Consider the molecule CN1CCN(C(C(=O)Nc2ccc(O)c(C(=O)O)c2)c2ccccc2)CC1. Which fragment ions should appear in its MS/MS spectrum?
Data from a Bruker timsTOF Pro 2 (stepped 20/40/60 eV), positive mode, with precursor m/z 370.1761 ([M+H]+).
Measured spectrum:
{"ms2": [[370.177,100],[352.167,17],[252.066,19],[224.071,19],[209.063,6],[208.076,10],[196.076,12],[189.139,62],[180.081,7],[168.081,14],[153.070,6],[148.040,5],[146.097,8],[101.108,16],[99.092,7],[91.055,21]]}
CCS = 194.3
